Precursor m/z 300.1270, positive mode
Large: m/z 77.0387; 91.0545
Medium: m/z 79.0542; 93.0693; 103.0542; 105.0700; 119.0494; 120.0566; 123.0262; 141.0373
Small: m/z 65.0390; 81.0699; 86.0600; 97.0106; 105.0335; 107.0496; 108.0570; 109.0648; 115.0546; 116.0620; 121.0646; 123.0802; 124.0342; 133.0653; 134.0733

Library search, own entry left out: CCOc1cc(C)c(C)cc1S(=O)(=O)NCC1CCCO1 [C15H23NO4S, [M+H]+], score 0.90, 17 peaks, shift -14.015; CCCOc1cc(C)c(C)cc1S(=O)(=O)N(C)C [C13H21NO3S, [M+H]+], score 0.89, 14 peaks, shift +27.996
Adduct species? [M+H]+
Which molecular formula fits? C14H21NO4S
Major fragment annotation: 141.0373 C7H9OS+; 123.0262 C7H7S+; 119.0494 C8H7O+; 105.0700 C8H9+; 103.0542 C8H7+; 93.0693 C7H9+; 91.0545 C7H7+; 77.0387 C6H5+
Contained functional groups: sulfonamide, benzene ring, morpholine
Predicted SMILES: CCOc1cc(C)c(C)cc1S(=O)(=O)N1CCOCC1
Instrument: Bruker timsTOF Pro 2
Collision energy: 60 eV
Collision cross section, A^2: 163.2
